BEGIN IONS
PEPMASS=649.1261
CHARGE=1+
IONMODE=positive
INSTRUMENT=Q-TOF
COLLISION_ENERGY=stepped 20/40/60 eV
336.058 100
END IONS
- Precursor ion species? [2M+Na]+
- Proposed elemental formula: C13H10F3N3O3
